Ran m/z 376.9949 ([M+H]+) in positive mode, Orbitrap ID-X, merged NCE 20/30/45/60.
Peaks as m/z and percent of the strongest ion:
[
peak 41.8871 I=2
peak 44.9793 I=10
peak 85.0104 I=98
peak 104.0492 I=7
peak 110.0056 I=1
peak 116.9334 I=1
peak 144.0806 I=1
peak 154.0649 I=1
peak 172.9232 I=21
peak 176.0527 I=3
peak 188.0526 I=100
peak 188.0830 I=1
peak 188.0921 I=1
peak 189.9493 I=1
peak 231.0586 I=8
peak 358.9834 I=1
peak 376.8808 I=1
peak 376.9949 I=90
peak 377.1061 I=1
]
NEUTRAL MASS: 375.9881
PRECURSOR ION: C16H14BrN2O2S+
FRAGMENTS: 231.0586 C12H11N2OS+; 188.0526 C11H10NS+; 172.9232 C5H2BrO2+
FORMULA: C16H13BrN2O2S
RDBE: 11
GROUPS: amide, benzene ring, furan, thiazole, aryl bromide
SMILES: C(CNC(=O)c1ccc(Br)o1)c1csc(-c2ccccc2)n1
